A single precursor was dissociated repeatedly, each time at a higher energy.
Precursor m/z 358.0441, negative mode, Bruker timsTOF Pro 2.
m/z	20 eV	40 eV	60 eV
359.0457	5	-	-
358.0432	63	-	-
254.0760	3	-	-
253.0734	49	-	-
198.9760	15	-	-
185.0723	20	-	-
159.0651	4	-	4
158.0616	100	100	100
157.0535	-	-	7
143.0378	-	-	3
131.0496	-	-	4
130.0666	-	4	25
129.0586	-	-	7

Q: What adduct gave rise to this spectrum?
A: [M-H]-
Q: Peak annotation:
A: 185.0723 C11H9N2O-
Q: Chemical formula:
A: C15H13N5O2S2
Q: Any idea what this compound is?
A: 1-(3-methylphenyl)-N-[5-(methylsulfanyl)-1,3,4-thiadiazol-2-yl]-4-oxo-1,4-dihydropyridazine-3-carboxamide
Q: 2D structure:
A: n1c(C(=O)Nc2nnc(SC)s2)c(=O)ccn1-c1cccc(C)c1
